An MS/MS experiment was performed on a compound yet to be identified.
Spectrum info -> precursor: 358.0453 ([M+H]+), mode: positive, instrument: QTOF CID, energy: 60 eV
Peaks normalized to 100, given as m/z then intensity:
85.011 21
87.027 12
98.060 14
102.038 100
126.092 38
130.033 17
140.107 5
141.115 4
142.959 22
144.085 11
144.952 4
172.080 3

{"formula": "C14H16ClN3O2S2", "smiles": "Clc1ccc(-c2nnc(SC3CCCN(C(C)C)C3=O)o2)s1"}
